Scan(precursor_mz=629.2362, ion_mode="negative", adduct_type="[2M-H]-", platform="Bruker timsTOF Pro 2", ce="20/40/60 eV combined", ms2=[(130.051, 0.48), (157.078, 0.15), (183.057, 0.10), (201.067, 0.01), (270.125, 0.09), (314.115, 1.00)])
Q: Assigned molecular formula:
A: C16H17N3O4
Q: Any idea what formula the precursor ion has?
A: C32H33N6O8-
Q: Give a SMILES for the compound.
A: O=C(O)C1COCCN1C(=O)Cc1ccc(-n2cccn2)cc1
